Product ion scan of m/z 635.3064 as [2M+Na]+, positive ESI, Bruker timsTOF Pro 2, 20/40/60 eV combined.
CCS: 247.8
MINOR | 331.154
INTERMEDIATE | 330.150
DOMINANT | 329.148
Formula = C16H22N2O4
Fragments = 329.148 C16H22N2NaO4+
